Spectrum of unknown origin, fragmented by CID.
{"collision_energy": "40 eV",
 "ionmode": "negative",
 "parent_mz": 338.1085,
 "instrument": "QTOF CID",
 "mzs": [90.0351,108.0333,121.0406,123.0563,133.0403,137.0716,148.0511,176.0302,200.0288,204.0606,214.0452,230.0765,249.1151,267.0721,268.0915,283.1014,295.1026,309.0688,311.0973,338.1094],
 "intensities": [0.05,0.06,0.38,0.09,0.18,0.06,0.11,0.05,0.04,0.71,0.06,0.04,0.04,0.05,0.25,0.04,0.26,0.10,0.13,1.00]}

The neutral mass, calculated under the [M-H]- assumption, is 338.1085 + 1.0073 = 339.1158 Da.
Formula: C17H17N5OS, +1.2 ppm, RDBE 12 (one of 64 candidates at 10 ppm).
Fragment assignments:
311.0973 C16H15N4OS-, loss of hydrogen cyanide (CHN)
309.0688 C15H11N5OS-, loss of C2H5
214.0452 C11H8N3S-, loss of C6H8N2O
204.0606 C10H10N3S-, loss of C7H6N2O
148.0511 C7H6N3O-, loss of C10H10N2S
137.0716 C7H9N2O-, loss of C10H7N3S
133.0403 C7H5N2O-, loss of C10H11N3S
123.0563 C6H7N2O-, loss of C11H9N3S
121.0406 C6H5N2O-, loss of C11H11N3S
Substructure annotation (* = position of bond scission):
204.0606 *N(*)c1ncnc2sc3c(c12)CCCC3
148.0511 *N1CCc2c(nc[nH]c2=O)C1
137.0716 *CCc1c(C*)nc[nH]c1=O
133.0403 *CCc1c(C*)nc[nH]c1=O
Formula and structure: C17H17N5OS; O=c1[nH]cnc2c1CCN(c1ncnc3sc4c(c13)CCCC4)C2
